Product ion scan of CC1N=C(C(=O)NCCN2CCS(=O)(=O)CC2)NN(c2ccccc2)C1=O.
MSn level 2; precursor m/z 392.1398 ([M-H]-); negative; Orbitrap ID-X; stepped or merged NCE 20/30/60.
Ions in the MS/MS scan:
41.014: 3 / 67.030: 19 / 92.050: 61 / 95.025: 8 / 117.045: 3 / 146.061: 2 / 188.083: 100 / 392.141: 12
